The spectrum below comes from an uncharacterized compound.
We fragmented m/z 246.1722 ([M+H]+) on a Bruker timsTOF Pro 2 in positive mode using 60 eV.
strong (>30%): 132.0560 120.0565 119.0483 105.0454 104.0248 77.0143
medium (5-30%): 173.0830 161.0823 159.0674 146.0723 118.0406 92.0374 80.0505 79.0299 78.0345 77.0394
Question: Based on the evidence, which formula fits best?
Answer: C13H19N5
Question: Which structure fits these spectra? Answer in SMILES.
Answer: c1(C#N)cc(N2CC(C)NC(C)C2)nc(CC)n1
